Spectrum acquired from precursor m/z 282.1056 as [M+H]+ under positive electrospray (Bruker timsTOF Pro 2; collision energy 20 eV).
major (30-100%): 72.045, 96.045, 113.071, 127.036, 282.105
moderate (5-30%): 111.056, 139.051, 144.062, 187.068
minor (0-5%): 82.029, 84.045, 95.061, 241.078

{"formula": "C13H13F2N3O2", "smiles": "Cc1cc(CNC(=O)NCc2cc(F)ccc2F)on1"}
